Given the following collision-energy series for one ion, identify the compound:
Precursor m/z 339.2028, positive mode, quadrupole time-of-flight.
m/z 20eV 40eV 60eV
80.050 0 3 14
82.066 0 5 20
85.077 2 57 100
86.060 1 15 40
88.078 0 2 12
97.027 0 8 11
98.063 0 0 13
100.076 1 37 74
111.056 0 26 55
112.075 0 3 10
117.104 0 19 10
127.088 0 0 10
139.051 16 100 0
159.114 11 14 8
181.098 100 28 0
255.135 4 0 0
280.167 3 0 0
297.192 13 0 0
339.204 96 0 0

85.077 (C4H9N2+) becomes the base peak at high energy, while 181.098 (C9H13N2O2+) holds that role at low energy.
- Adduct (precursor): [M+H]+
- Assigned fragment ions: 297.192 C14H25N4O3+; 181.098 C9H13N2O2+; 159.114 C7H15N2O2+; 139.051 C6H7N2O2+; 117.104 C5H13N2O+; 112.075 C6H10NO+; 111.056 C5H7N2O+; 100.076 C5H10NO+
- What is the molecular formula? C16H26N4O4
- Name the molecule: N-({4-[4-(3-propyl-1,2,4-oxadiazol-5-yl)butanoyl]morpholin-2-yl}methyl)acetamide
- Any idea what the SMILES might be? n1oc(CCCC(=O)N2CCOC(CNC(C)=O)C2)nc1CCC
